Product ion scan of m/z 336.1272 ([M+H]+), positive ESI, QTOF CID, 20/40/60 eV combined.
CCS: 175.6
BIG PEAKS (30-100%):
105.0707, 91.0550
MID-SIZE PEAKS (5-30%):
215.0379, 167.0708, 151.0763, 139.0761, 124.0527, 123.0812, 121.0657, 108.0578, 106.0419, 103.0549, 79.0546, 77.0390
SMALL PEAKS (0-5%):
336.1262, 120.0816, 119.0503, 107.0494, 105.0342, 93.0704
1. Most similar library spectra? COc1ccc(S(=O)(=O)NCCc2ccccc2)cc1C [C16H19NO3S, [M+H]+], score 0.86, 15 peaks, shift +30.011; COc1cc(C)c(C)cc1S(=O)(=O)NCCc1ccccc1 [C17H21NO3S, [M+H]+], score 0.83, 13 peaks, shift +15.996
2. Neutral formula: C17H21NO4S
3. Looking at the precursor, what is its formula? C17H22NO4S+
4. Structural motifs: methoxy, sulfonamide, benzene ring
5. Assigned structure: COc1cc(S(=O)(=O)NCCc2ccccc2)c(OC)cc1C
